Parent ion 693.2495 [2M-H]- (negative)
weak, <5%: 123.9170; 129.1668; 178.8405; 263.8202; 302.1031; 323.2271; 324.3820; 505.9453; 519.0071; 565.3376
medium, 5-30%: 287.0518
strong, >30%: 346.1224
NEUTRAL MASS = 347.1281
FORMULA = C17H18FN3O4
INSTRUMENT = Bruker timsTOF Pro 2
COLLISION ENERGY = 20 eV
CCS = 255.2
